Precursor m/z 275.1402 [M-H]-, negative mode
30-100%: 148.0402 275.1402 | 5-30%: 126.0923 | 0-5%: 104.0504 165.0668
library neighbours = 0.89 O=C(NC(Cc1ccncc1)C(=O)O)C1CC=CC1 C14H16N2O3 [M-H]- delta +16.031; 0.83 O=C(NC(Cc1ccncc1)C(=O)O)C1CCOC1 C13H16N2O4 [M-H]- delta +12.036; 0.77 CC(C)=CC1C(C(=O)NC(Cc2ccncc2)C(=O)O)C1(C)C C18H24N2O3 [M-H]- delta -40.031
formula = C15H20N2O3
smiles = O=C(NC(Cc1ccccn1)C(=O)O)C1CCCCC1
instrument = Orbitrap ID-X
collision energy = 20% (normalized)
